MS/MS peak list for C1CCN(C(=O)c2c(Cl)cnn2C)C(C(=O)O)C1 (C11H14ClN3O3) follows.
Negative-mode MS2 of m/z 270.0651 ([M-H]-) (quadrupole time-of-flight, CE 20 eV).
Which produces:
270.0658 999 C11H13ClN3O3-
226.0751 421 C10H13ClN3O-
190.0988 48 C10H12N3O-
154.0506 33 C7H8NO3-
115.0066 515 C4H4ClN2-
110.0612 36 C6H8NO-
100.9915 116 C3H2ClN2-
87.9964 62
